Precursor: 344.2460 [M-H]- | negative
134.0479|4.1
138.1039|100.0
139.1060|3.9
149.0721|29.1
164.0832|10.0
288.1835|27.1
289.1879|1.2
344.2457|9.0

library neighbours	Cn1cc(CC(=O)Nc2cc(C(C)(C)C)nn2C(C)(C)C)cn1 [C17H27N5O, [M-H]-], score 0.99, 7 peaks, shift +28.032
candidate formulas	C19H31N5O (+1.2 ppm), C18H36ClN3O (-4.1 ppm), C18H35NO5 (+5.1 ppm), C19H36FNOS (+9.0 ppm); 9 CHNOPSFCl formulas within 10 ppm
formula	C19H31N5O
fragments	288.1835 C15H22N5O-; 164.0832 C8H10N3O-; 149.0721 C8H9N2O-; 138.1039 C7H12N3-
smiles	c1(CC(=O)Nc2cc(C(C)(C)C)nn2C(C)(C)C)c(C)nn(C)c1C
instrument	Bruker timsTOF Pro 2
collision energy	40 eV
ccs	195.5
